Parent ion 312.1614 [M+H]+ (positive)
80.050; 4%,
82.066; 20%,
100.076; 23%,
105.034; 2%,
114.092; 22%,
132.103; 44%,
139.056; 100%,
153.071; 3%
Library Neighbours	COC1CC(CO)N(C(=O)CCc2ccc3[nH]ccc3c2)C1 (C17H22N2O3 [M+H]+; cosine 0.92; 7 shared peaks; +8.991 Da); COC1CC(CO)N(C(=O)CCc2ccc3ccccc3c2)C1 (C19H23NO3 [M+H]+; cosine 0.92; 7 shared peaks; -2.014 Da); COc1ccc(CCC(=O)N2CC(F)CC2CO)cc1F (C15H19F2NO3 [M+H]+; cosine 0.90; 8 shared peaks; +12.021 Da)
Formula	C16H22FNO4
Smiles	COc1ccc(CCC(=O)N2CC(OC)CC2CO)cc1F
Instrument	Bruker timsTOF Pro 2
Collision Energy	40 eV
Ccs	164.7
